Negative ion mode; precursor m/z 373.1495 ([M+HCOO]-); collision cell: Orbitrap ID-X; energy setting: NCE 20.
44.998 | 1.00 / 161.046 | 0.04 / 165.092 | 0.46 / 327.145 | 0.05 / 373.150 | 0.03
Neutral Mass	328.1522
Candidate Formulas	C10H25N4O6P (+0.4 ppm), C13H16N10O (+1.3 ppm), C16H24O7 (-2.8 ppm), C12H20F4N4O2 (-2.9 ppm); 26 CHNOPSFCl formulas within 5 ppm
Formula	C16H24O7
Fragments	327.145 C16H23O7-; 165.092 C10H13O2-; 161.046 C6H9O5-; 44.998 CHO2-
Smiles	CC(C)c1ccc(CO)cc1OC1OC(CO)C(O)C(O)C1O
